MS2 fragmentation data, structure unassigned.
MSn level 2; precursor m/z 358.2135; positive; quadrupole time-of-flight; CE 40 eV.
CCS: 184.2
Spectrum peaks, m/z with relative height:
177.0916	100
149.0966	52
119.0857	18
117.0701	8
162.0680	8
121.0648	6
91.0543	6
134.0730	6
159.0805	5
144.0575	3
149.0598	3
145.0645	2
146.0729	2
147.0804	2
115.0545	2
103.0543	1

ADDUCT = [M+H]+
NEUTRAL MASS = 357.2052
DIAGNOSTIC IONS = 91.0543 = benzyl/tropylium
FORMULA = C20H27N3O3
GROUPS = methoxy; secondary amine; benzene ring; imidazole
SMILES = CCn1ccnc1C1OCCC1NCc1cc(OC)cc2c1OC(C)C2
